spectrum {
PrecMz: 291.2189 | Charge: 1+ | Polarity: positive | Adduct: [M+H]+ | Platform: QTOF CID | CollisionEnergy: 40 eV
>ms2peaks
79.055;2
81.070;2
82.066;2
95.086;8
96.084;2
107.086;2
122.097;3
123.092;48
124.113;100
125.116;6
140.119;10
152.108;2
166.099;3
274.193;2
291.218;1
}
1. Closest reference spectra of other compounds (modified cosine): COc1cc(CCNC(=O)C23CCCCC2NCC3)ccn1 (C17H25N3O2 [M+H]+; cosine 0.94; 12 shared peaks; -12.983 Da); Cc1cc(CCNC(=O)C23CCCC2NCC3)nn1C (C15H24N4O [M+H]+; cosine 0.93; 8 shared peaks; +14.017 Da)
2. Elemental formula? C16H26N4O
3. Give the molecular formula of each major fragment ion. 140.119 C7H14N3+; 124.113 C8H14N+; 123.092 C7H11N2+; 122.097 C8H12N+; 95.086 C7H11+
4. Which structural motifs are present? amide; secondary amine; pyrrolidine; pyrazole
5. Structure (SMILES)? Cc1cc(CCNC(=O)C23CCCCC2NCC3)nn1C
